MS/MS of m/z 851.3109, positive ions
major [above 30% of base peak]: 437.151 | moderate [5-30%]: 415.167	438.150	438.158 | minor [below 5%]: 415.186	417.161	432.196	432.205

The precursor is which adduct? [2M+Na]+. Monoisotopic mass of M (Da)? 414.1613. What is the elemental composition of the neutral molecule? C22H26N2O4S. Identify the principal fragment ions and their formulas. 437.151 C22H26N2NaO4S+. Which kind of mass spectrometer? Bruker timsTOF Pro 2. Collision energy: 20 eV. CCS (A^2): 277.7.
